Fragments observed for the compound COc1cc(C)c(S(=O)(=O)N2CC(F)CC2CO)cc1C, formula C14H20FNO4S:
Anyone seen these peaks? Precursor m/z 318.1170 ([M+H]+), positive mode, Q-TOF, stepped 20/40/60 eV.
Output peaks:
77.0389|170 C6H5+
79.0546|160
80.0497|34 C5H6N+
82.0654|129 C5H8N+
91.0550|336 C4H8FO+
102.0721|1000 C5H9FN+
103.0552|197 C5H8FO+
105.0707|213 C5H10FO+
118.0671|29 C5H9FNO+
120.0575|113 C8H8O+
135.0813|884
137.0960|50 C9H13O+
151.0761|158
199.0430|483
201.0406|38
318.1173|114 C14H21FNO4S+
CCS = 167.2
